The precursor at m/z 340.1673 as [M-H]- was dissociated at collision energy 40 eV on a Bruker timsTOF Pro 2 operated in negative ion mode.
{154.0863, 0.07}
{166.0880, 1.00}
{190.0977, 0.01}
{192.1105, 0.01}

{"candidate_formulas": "C13H29Cl2N5O (-1.0 ppm), C11H25ClFN7O2 (+1.0 ppm), C19H23N3O3 (+1.9 ppm), C15H29ClFNO4 (-6.9 ppm), C12H28N3O6P (+8.8 ppm); 41 CHNOPSFCl formulas within 10 ppm", "formula": "C19H23N3O3", "smiles": "O=C(O)C12CCCC1CN(Cc1nc(CCc3ccccc3)no1)C2"}
